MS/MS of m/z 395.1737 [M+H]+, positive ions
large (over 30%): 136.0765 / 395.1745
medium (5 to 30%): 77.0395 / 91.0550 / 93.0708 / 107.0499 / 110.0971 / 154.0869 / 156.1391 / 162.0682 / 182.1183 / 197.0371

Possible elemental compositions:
C20H27ClN2O4 (+1.2 ppm), C22H18N8 (+2.5 ppm), C12H28F2N4O6S (-8.5 ppm), C22H23FN4S (+9.3 ppm); 115 CHNOPSFCl formulas within 10 ppm
Formula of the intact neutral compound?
C20H27ClN2O4
Which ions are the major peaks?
136.0765 C8H10NO+; 93.0708 C7H9+; 77.0395 C6H5+
Library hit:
N-[2-(8-chloro-2,3-dihydro-1,4-benzodioxin-6-yl)ethyl]-2-ethoxy-6-azaspiro[3.4]octane-6-carboxamide
Proposed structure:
c1c(CCNC(=O)N2CCC3(CC(OCC)C3)C2)cc2c(c1Cl)OCCO2
Instrument:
Bruker timsTOF Pro 2
Collision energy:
stepped 20/40/60 eV
Collision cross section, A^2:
194.7
